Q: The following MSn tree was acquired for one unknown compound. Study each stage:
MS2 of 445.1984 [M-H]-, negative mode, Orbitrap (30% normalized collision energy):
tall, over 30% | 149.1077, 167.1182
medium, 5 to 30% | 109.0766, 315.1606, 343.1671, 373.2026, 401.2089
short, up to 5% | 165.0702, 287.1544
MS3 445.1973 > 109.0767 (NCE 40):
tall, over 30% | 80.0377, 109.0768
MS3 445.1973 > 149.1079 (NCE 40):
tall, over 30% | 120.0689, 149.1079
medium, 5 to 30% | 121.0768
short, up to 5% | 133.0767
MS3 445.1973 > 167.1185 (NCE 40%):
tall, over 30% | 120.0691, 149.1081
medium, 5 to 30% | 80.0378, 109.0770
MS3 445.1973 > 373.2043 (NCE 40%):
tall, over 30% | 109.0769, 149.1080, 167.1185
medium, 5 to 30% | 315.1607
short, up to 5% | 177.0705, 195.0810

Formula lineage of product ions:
C24H25N6O3- -(C18H16N4O3)-> C6H9N2-
C24H25N6O3- -(C15H12N4O3)-> C9H13N2-
C24H25N6O3- -(C15H10N4O2)-> C9H15N2O-
Predicted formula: C24H26N6O3. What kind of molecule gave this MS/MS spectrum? Benzene and substituted derivatives / Biphenyls and derivatives. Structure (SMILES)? CCCc1nc(C(C)(C)O)c(C(=O)O)n1Cc1ccc(-c2ccccc2-c2nn[nH]n2)cc1. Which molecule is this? Olmesartan.
